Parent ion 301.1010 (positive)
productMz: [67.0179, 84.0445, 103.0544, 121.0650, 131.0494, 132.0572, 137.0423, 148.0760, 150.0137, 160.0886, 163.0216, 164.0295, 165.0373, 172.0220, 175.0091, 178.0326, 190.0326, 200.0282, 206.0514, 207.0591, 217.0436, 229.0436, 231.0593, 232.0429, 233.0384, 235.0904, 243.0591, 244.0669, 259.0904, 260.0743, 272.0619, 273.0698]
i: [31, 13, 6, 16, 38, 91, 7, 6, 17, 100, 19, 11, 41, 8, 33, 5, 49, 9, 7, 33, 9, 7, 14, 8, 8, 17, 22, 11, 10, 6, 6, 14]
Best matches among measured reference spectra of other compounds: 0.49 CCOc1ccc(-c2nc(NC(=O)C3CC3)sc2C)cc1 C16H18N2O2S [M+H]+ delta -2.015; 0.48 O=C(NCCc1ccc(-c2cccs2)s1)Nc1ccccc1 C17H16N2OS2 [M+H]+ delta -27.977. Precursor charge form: [M+H]+. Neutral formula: C16H16N2O2S. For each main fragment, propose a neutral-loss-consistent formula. 273.0698 C14H13N2O2S+, 259.0904 C14H15N2OS+, 244.0669 C13H12N2OS+, 243.0591 C13H11N2OS+, 231.0593 C12H11N2OS+, 229.0436 C12H9N2OS+, 121.0650 C8H9O+, 103.0544 C8H7+. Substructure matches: benzene ring; thiazole; pyrimidine. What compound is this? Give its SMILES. CCOc1ccc(-c2c(C)sc3nc(=O)cc(C)n23)cc1. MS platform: Orbitrap ID-X. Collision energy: NCE 60%.
